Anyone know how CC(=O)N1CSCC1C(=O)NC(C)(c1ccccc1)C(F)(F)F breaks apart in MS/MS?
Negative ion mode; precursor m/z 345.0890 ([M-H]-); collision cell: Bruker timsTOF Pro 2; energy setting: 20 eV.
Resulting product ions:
MINOR (≤ 5 %): 229.0973 [C13H13N2O2-],233.0749 [C12H13N2OS-],269.0908 [C13H12F3N2O-]
MODERATE (5–30 %): 274.0517 [C12H11F3NOS-]
MAJOR (> 30 %): 257.0913 [C12H12F3N2O-],303.0791 [C13H14F3N2OS-],345.0892 [C15H16F3N2O2S-]
